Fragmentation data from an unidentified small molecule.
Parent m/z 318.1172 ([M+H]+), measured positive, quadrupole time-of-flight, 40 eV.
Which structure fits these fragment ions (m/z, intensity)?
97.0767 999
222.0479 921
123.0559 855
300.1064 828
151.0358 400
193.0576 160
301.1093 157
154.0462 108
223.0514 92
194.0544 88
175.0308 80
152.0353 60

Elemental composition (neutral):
C15H13F2N5O
Structure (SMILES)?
Cc1cc(C(=O)Nc2cc(-c3c(F)cccc3F)[nH]n2)n(C)n1
